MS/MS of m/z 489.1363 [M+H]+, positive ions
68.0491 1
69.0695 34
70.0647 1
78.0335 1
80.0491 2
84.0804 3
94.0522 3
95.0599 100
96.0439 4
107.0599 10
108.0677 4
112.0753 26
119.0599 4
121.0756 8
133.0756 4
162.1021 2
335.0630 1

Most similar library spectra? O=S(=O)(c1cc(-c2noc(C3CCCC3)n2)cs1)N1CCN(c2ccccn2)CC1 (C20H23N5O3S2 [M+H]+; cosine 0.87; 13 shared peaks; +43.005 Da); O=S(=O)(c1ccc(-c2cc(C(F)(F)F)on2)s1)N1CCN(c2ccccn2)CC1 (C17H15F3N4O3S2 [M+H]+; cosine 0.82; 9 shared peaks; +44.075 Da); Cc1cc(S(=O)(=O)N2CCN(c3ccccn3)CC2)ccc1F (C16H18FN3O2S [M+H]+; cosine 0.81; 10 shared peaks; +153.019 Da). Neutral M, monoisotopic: 488.1300. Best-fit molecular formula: C21H24N6O4S2. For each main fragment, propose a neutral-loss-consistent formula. 112.0753 C6H10NO+, 95.0599 C5H7N2+, 69.0695 C5H9+. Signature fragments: 84.0804 = tetrahydropyridinium (piperidine type). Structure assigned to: 1-({4-[5-(PIPERIDINE-1-CARBONYL)-1,3,4-OXADIAZOL-2-YL]THIOPHEN-2-YL}SULFONYL)-4-(PYRIDIN-2-YL)PIPERAZINE. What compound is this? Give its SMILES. O=C(c1nnc(-c2csc(S(=O)(=O)N3CCN(c4ccccn4)CC3)c2)o1)N1CCCCC1. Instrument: Orbitrap ID-X. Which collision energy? NCE 60.
